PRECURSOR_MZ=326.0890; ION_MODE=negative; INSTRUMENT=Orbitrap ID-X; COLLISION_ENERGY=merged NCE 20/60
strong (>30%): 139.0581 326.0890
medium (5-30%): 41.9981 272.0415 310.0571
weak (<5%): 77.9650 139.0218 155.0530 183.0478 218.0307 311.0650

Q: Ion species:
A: [M-H]-
Q: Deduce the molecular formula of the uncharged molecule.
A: C15H21NO3S2
Q: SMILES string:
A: CC(C)(C)c1ccc(S(=O)(=O)NC(=O)C2CC=CCC2)s1
